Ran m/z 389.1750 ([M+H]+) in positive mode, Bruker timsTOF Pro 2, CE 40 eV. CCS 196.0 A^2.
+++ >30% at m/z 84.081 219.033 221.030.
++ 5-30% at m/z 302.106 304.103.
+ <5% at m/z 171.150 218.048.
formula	C20H25ClN4O2
groups	amide; benzene ring; piperidine; imidazole; aryl chloride
smiles	CCNC(=O)CC1CCCCN1C(=O)c1nc(-c2cccc(Cl)c2)[nH]c1C
